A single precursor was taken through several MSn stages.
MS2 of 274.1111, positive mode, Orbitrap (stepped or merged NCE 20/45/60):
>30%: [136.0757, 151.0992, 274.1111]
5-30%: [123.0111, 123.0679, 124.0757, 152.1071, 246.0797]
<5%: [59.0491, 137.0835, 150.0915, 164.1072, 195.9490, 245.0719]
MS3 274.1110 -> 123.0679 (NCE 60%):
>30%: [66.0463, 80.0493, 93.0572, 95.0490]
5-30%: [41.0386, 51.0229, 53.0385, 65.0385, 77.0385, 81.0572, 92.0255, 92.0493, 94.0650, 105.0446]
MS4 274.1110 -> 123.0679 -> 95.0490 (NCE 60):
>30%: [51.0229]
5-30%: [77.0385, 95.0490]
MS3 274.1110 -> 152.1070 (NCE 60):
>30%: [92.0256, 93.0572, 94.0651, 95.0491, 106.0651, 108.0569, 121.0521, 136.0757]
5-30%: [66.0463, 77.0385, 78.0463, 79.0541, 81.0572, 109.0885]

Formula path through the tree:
C12H20NO4S+ -(C5H11O3S)-> C7H9NO+ -(CH2N)-> C6H7O+
C12H20NO4S+ -(C3H6O3S)-> C9H14NO+
Adduct	[M+H]+
Formula	C12H19NO4S
Smiles	CCN(CCCS(=O)(=O)O)c1cccc(OC)c1
